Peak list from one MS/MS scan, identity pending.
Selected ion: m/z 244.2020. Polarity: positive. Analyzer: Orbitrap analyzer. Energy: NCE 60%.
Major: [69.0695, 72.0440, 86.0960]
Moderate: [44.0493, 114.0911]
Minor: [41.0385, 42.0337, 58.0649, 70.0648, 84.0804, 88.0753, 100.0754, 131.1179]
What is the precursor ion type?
[M+H]+
MolecularFormula:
C12H25N3O2
Propose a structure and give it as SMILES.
CCC(C)C(N)C(=O)NCCN1CCOCC1
Name:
(2S,3S)-2-Amino-3-methyl-N-(2-morpholinoethyl)pentanamide
